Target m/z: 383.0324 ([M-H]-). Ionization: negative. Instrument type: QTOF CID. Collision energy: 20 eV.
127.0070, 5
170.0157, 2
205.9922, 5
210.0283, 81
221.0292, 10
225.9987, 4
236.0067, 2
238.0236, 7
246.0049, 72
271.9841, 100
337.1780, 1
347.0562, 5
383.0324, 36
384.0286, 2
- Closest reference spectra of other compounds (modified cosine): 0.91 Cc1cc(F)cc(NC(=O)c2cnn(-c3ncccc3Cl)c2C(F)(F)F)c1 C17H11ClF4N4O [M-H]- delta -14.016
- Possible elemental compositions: C14H5F5N6O2 (+0.7 ppm), C16H9ClF4N4O (-1.1 ppm), C12H18F5O2PS2 (-2.4 ppm); 227 CHNOPSFCl formulas within 10 ppm
- Molecular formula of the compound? C16H9ClF4N4O
- Assign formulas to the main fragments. 347.0562 C16H7F4N4O-, 271.9841 C10H2ClF3N3O-, 246.0049 C9H4ClF3N3-, 238.0236 C10H3F3N3O-, 210.0283 C9H3F3N3-
- Assigned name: 1-(3-chloropyridin-2-yl)-N-(4-fluorophenyl)-5-(trifluoromethyl)-1H-pyrazole-4-carboxamide
- 2D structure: O=C(Nc1ccc(F)cc1)c1cnn(-c2ncccc2Cl)c1C(F)(F)F
